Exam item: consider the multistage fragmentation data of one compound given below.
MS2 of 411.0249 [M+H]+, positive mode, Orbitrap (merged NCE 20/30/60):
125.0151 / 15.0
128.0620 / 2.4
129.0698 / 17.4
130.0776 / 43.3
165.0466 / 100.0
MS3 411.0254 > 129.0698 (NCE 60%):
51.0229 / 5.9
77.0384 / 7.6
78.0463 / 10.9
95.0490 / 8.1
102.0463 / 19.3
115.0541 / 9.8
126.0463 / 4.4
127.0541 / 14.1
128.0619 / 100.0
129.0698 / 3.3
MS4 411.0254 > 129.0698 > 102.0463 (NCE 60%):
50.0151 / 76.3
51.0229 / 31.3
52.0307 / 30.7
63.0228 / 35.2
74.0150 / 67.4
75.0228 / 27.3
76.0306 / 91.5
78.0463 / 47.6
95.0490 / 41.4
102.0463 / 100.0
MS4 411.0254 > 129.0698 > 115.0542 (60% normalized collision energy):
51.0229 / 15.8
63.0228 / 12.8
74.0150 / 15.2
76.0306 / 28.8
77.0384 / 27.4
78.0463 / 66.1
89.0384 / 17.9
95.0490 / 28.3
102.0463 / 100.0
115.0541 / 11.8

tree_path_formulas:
C19H18Cl3N2S+ -(C9H9Cl3N2S)-> C10H9+ -(C2H3)-> C8H6+
C19H18Cl3N2S+ -(C9H9Cl3N2S)-> C10H9+ -(CH2)-> C9H7+
1. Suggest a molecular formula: C19H17Cl3N2S
2. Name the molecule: Butoconazole
3. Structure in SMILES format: c1cc(Cl)c(SC(CCc2ccc(Cl)cc2)Cn2ccnc2)c(Cl)c1
